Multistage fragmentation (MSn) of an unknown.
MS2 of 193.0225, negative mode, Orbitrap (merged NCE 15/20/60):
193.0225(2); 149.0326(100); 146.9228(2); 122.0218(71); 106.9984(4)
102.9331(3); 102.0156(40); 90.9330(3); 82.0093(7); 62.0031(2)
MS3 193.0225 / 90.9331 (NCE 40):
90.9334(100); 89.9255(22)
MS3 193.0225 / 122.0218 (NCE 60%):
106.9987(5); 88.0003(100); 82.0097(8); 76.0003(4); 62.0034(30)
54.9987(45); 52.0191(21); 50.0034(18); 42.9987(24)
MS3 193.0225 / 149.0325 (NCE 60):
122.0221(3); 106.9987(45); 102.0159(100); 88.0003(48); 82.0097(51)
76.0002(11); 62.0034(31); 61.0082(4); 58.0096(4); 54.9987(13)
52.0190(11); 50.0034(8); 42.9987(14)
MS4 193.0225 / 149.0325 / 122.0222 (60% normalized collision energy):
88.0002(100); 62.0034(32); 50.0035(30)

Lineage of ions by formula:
C6H4F3N2O2-, minus CO2 gives C5H4F3N2-, minus CHN gives C4H3F3N-
ADDUCT	[M-H]-
FORMULA	C6H5F3N2O2
SMILES	Cn1ncc(C(F)(F)F)c1C(=O)O
